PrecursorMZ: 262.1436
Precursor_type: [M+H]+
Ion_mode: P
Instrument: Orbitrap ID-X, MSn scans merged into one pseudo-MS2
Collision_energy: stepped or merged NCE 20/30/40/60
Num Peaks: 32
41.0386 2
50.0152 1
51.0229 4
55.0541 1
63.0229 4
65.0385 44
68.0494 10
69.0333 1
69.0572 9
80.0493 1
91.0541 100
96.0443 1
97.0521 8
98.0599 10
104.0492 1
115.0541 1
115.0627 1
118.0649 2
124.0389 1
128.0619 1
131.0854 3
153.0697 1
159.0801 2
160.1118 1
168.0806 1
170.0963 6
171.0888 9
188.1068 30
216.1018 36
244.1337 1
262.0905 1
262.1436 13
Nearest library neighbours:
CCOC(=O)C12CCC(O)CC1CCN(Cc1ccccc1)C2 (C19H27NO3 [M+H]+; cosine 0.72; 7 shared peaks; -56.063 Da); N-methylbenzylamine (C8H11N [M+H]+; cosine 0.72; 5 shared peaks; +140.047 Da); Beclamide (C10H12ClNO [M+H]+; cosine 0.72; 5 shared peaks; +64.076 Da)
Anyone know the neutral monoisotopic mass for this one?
261.1365
What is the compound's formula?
C15H19NO3
2D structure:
CCOC(=O)C1CCN(Cc2ccccc2)CC1=O
